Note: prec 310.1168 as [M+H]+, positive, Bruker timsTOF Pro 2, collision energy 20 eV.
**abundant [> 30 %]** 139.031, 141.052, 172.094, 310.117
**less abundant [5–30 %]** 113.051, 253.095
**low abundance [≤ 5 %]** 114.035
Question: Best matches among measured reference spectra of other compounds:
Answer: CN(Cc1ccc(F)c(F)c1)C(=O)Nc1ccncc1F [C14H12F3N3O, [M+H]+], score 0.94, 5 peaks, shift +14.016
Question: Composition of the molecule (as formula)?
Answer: C15H14F3N3O
Question: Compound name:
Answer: 1-[1-(2,5-difluorophenyl)ethyl]-3-(3-fluoropyridin-4-yl)-1-methylurea
Question: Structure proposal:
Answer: Fc1cnccc1NC(=O)N(C)C(C)c1cc(F)ccc1F
